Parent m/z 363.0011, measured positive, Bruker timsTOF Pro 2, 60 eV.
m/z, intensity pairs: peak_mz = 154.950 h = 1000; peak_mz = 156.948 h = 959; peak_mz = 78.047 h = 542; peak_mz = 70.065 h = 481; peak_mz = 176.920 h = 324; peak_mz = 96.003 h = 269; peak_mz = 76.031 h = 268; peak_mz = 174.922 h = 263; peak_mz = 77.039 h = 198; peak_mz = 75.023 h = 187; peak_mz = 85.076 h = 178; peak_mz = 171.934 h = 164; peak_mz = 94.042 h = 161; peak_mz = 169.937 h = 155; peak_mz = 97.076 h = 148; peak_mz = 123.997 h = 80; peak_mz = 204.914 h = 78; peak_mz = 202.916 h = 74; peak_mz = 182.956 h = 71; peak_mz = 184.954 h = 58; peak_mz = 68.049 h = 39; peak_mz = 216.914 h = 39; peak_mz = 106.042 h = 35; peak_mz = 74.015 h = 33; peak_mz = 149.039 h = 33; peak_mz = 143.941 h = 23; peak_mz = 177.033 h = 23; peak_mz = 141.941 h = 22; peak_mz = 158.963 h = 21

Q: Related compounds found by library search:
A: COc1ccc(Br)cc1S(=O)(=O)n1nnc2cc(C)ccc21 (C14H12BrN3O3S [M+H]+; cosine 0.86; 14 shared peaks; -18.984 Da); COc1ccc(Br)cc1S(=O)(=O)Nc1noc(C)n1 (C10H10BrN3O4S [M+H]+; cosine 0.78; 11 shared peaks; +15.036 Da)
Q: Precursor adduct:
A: [M+H]+
Q: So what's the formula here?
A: C12H15BrN2O4S
Q: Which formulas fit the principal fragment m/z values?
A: 174.922 C5H4BrS+, 154.950 C6H4Br+, 78.047 C6H6+, 76.031 C6H4+, 70.065 C4H8N+
Q: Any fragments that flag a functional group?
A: 77.039 = phenyl
Q: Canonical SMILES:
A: COc1ccc(Br)cc1S(=O)(=O)NC1CCCNC1=O
